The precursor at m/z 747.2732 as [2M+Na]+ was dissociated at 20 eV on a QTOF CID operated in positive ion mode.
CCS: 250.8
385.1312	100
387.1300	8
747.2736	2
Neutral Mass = 362.1413
Formula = C17H22N4O3S
Rdbe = 9
